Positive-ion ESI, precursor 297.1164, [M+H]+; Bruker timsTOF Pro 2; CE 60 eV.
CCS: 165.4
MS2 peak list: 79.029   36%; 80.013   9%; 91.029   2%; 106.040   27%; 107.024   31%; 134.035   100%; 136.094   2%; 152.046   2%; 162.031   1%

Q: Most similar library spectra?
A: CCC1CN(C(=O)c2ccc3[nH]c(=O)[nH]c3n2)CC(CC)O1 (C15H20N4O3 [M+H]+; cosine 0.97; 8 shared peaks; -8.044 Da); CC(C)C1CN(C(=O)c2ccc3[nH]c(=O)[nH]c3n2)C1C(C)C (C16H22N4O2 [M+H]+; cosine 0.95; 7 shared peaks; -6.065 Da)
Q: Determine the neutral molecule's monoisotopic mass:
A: 296.1085
Q: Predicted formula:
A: C13H14F2N4O2
Q: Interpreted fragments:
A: 134.035 C6H4N3O+; 106.040 C5H4N3+
Q: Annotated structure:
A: O=C(c1ccc2[nH]c(=O)[nH]c2n1)N1CCC(C(F)F)CC1
Q: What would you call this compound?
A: 5-[4-(difluoromethyl)piperidine-1-carbonyl]-1H,2H,3H-imidazo[4,5-b]pyridin-2-one
